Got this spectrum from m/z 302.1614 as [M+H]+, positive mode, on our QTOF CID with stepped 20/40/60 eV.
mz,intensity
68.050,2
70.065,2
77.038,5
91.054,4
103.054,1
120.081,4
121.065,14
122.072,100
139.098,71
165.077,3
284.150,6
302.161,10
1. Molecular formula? C15H19N5O2
2. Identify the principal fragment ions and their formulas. 139.098 C6H11N4+, 122.072 C6H8N3+, 121.065 C8H9O+
3. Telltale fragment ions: 91.054 = benzyl/tropylium, 77.038 = phenyl
4. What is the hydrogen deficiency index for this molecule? 9
5. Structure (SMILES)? O=C(NCc1cccc(CO)c1)NC1CCCn2ncnc21
